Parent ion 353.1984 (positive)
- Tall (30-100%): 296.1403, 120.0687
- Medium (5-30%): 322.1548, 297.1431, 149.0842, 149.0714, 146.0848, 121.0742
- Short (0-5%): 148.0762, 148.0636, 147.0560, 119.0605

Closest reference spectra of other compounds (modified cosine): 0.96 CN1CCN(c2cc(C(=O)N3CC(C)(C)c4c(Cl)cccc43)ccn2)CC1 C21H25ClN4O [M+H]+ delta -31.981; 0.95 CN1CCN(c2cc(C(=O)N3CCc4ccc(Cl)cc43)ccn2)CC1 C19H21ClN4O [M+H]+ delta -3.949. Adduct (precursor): [M+H]+. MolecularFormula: C20H24N4O2. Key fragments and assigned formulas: 322.1548 C19H20N3O2+, 296.1403 C17H18N3O2+, 149.0714 C8H9N2O+, 146.0848 C9H10N2+, 120.0687 C7H8N2+. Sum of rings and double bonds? 11. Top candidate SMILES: COc1ccc2c(c1)CCN2C(=O)c1ccnc(N2CCN(C)CC2)c1. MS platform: Bruker timsTOF Pro 2. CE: 40 eV. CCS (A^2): 193.3.
